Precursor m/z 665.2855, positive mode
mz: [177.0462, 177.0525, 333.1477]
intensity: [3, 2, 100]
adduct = [2M+H]+
formula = C15H17FN6O2
precursor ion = C30H35F2N12O4+
smiles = Cc1nnnn1-c1ccc(C(=O)N2CC(=O)NCC2(C)C)c(F)c1
name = 4-[2-fluoro-4-(5-methyl-1H-1,2,3,4-tetrazol-1-yl)benzoyl]-5,5-dimethylpiperazin-2-one
instrument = Bruker timsTOF Pro 2
collision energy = 20 eV
ccs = 244.4
